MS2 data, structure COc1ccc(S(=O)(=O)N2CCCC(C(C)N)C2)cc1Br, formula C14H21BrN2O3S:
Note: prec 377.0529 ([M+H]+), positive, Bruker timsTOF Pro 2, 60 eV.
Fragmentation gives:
154.9498 100
169.9365 79
184.9597 44
78.0466 41
200.9548 25
107.0129 15
77.0389 11
248.9220 10
212.9658 10
156.9652 8
76.0307 5
182.9541 4
110.0975 4
105.0338 2
Ion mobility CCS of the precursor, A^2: 181.1
